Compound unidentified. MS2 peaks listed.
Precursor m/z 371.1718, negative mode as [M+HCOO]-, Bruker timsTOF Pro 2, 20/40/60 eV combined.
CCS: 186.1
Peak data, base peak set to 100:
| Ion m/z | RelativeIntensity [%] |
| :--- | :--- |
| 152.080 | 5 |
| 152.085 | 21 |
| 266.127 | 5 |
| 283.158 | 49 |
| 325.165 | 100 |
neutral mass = 326.1743
fragments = 325.165 C18H21N4O2-; 283.158 C16H19N4O-; 152.085 C7H10N3O-
formula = C18H22N4O2
rdbe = 10
groups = amide, benzene ring, imidazole
smiles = CC(=O)N1CCc2ccccc2C1CC(=O)NCc1cncn1C
name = 2-(2-acetyl-1,2,3,4-tetrahydroisoquinolin-1-yl)-N-[(1-methyl-1H-imidazol-5-yl)methyl]acetamide
